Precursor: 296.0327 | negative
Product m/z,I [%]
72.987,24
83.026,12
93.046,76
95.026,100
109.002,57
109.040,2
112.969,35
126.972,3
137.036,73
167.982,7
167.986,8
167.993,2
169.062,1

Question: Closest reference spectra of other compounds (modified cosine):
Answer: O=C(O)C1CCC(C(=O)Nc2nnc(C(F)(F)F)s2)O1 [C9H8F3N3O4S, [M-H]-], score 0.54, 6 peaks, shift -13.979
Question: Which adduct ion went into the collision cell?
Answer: [M-H]-
Question: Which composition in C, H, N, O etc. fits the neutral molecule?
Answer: C9H10F3N3O3S
Question: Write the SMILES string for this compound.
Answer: COC(=O)CCCC(=O)Nc1nnc(C(F)(F)F)s1
Question: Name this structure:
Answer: methyl 4-{[5-(trifluoromethyl)-1,3,4-thiadiazol-2-yl]carbamoyl}butanoate
Question: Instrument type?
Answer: Bruker timsTOF Pro 2
Question: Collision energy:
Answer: 60 eV
Question: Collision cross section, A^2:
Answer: 160.8
